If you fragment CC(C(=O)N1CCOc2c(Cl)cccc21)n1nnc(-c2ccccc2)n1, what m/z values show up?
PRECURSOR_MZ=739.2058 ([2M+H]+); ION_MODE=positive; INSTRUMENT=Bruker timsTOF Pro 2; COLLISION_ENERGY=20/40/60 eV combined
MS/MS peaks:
small peaks, ≤ 5 %: 104.0487 [C7H6N+],145.0760,226.0398
mid-size peaks, 5–30 %: 147.0662 [C7H7N4+]
big peaks, > 30 %: 189.0791,224.0469 [C11H11ClNO2+],370.1069 [C18H17ClN5O2+]
